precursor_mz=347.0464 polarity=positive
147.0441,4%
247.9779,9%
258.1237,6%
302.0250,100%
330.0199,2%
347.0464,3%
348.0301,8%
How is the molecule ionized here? [M+H]+
Mass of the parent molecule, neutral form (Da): 346.0390
Which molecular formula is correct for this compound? C13H15ClN2O5S
Label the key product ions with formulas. 302.0250 C12H13ClNO4S+, 247.9779 C8H7ClNO4S+
2D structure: NC(=O)C1CCCN(S(=O)(=O)c2ccc(C(=O)O)cc2Cl)C1
Instrument: Orbitrap ID-X
Collision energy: NCE 20%
